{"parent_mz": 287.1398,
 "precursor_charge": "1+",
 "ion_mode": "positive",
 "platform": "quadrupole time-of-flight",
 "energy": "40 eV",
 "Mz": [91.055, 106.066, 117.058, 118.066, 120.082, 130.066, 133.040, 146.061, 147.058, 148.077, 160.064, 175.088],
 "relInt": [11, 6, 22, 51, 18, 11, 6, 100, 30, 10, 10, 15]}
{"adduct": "[M+H]+", "formula": "C16H18N2O3", "smiles": "c1(C(=O)N2CCC3C(C2)C3C(=O)O)cccnc1C1CC1"}
